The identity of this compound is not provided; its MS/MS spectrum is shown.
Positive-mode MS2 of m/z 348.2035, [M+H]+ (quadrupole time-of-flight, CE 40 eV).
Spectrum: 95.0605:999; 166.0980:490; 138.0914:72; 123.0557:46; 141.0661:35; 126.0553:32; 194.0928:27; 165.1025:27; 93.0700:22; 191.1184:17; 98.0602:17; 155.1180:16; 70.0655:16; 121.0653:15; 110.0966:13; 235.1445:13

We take [M+H]+, so the intact neutral weighs 348.2035 - 1.0073 = 347.1962 Da.
Formula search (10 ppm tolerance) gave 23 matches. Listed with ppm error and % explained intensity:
C17H25N5O3 +1.4 ppm, 100%
C11H26N9O2P +4.4 ppm, 100%
C15H24F3N5O +8.4 ppm, 100%
C12H23F2N9O -9.0 ppm, 100%
Candidate C17H25N5O3 preferred (+1.4 ppm, RDBE 8); candidates such as C11H26N9O2P achieve the same coverage only with more heteroatom kinds.
Observed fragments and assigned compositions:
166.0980 C8H12N3O+, loss of C9H14N2O2
141.0661 C6H9N2O2+, loss of C11H17N3O
138.0914 C8H12NO+, loss of C9H14N4O2
123.0557 C6H7N2O+, loss of C11H19N3O2
95.0605 C5H7N2+, loss of C12H19N3O3
Fragments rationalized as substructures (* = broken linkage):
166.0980 *CN(C)C(=O)C(C)n1cccn1
138.0914 *C1CCC(=O)NC1C1CC1
123.0557 *C(=O)C(C)n1cccn1
95.0605 *C(C)n1cccn1
Annotated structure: N-{[(2-cyclopropyl-6-oxopiperidin-3-yl)carbamoyl]methyl}-N-methyl-2-(1H-pyrazol-1-yl)propanamide (C17H25N5O3), CC(C(=O)N(C)CC(=O)NC1CCC(=O)NC1C1CC1)n1cccn1
